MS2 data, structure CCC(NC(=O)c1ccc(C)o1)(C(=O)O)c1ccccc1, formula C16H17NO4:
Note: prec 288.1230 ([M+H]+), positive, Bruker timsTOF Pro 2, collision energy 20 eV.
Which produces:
strong (>30%): 107.0492 109.0283 126.0552
medium (5-30%): 91.0541 135.0806 163.0756 242.1180
weak (<5%): 117.0697 119.0869 134.0963
Collision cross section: 163.1
